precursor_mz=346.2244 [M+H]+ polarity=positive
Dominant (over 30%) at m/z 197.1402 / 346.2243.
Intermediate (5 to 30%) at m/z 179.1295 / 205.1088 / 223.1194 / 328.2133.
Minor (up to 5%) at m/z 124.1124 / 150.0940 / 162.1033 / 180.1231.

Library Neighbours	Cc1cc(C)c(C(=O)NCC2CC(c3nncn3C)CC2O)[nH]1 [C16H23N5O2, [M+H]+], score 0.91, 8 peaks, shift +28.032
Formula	C18H27N5O2
Fragments	223.1194 C10H15N4O2+; 197.1402 C9H17N4O+; 179.1295 C9H15N4+
Smiles	CC(C)Cc1c[nH]c(C(=O)NCC2CC(c3nncn3C)CC2O)c1
Instrument	Bruker timsTOF Pro 2
Collision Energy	20 eV
Ccs	192.8
